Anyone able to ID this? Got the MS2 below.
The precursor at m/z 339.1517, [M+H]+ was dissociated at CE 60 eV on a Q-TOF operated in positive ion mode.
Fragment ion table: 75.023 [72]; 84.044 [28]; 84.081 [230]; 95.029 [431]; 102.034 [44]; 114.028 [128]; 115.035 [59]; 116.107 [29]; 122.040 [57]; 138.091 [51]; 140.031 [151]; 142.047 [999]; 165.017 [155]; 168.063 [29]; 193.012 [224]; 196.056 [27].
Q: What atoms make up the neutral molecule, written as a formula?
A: C17H20F2N2O3
Q: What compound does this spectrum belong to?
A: 1-(2,4-difluorophenyl)-4-(4-methoxypiperidine-1-carbonyl)pyrrolidin-2-one
Q: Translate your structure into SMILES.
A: COC1CCN(C(=O)C2CC(=O)N(c3ccc(F)cc3F)C2)CC1
